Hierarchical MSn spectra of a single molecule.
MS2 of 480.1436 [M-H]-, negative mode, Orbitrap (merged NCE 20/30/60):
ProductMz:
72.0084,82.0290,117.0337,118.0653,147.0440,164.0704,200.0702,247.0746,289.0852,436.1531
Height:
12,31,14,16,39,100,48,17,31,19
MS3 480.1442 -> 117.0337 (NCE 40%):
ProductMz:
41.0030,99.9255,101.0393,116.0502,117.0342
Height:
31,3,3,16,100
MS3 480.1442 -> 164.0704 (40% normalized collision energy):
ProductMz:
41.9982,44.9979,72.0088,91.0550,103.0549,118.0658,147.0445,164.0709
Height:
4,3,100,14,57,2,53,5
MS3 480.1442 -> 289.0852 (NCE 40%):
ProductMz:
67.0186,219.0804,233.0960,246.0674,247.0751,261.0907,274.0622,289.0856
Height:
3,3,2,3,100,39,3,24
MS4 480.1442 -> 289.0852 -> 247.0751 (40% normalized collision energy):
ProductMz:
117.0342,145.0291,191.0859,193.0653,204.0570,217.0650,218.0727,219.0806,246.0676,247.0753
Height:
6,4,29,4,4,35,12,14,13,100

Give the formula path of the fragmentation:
C29H22NO6- -(C20H12O4)-> C9H10NO2-
C29H22NO6- -(C10H9NO3)-> C19H13O3- -(C2H2O)-> C17H11O2-
Q: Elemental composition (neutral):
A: C29H23NO6
Q: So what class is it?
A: Organic acids and derivatives / Carboxylic acids and derivatives
Q: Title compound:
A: EiM07-29223
Q: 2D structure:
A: C(c1ccccc1)C(NC(=O)Cc1c(C)c2cc3c(-c4ccccc4)coc3cc2oc1=O)C(=O)O
